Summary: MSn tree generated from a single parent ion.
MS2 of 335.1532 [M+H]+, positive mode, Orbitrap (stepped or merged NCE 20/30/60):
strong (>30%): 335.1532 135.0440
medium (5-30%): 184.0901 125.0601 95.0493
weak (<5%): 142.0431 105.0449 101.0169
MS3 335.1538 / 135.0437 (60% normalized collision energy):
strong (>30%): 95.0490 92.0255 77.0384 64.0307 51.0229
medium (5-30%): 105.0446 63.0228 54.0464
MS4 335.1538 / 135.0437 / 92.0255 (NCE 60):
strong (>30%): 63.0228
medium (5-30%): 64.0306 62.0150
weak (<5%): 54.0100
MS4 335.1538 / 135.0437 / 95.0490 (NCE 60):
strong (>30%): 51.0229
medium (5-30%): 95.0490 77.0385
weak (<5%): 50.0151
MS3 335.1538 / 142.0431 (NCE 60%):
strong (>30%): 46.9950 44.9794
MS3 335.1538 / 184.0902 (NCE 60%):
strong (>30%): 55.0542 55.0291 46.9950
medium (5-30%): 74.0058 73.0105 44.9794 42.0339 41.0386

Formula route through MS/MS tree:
C16H23N4O2S+, minus C8H16N4S gives C8H7O2+, minus C2H3O gives C6H4O+
C16H23N4O2S+, minus C8H16N4S gives C8H7O2+, minus C2O gives C6H7O+
C16H23N4O2S+, minus C11H15NO2 gives C5H8N3S+
C16H23N4O2S+, minus C8H9NO2 gives C8H14N3S+
1. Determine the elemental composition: C16H22N4O2S
2. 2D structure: C(CCC)n1c(CNC(=O)c2ccc(OC)cc2)nnc1SC
